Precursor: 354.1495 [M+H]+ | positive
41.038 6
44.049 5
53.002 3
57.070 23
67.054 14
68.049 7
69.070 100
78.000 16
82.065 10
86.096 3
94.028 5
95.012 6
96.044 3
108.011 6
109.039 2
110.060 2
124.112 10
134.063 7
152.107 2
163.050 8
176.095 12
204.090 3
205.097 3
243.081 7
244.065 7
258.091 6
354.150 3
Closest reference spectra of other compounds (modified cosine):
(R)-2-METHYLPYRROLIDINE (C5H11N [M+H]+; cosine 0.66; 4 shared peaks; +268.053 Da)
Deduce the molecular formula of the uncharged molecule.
C16H23N3O4S
Formula, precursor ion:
C16H24N3O4S+
Assigned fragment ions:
176.095 C10H12N2O+, 163.050 C8H7N2O2+, 134.063 C5H12NOS+, 78.000 CH4NOS+, 69.070 C5H9+, 68.049 C4H6N+, 67.054 C5H7+, 57.070 C4H9+
Is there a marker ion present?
57.070 = butyl cation
Total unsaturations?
7
Structural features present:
sulfonamide; furan
Molecular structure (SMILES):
CCCCN(C)S(=O)(=O)c1cc(-c2nnc(C3CCCC3)o2)co1
Name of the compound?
N-butyl-4-(5-cyclopentyl-1,3,4-oxadiazol-2-yl)-N-methylfuran-2-sulfonamide
Instrument:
Orbitrap ID-X
Energy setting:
60% (normalized)
